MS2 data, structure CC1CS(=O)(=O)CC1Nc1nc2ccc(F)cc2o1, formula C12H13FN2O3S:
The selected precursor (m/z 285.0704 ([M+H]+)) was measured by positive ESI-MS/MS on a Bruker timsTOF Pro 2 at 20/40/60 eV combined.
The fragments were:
Minor, up to 5%: [98.041	111.025	152.039	179.062 [C9H8FN2O+]]
Moderate, 5 to 30%: [83.030	133.033 [C5H9O2S+]]
Major, over 30%: [153.047 [C7H6FN2O+]	285.071 [C12H14FN2O3S+]]
